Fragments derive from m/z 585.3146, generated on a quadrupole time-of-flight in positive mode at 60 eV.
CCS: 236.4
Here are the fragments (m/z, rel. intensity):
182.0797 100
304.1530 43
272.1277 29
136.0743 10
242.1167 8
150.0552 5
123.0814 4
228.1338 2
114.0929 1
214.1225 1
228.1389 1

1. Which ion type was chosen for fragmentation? [2M+Na]+
2. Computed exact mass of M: 281.1627
3. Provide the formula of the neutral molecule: C15H23NO4
4. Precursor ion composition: C30H46N2NaO8+
5. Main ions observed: 304.1530 C15H23NNaO4+, 182.0797 C7H13NNaO3+, 150.0552 C8H8NO2+, 136.0743 C6H11NNaO+, 123.0814 C8H11O+
6. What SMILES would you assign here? COCC1(C(=O)O)CCCN1C(=O)C=C1CCCCC1
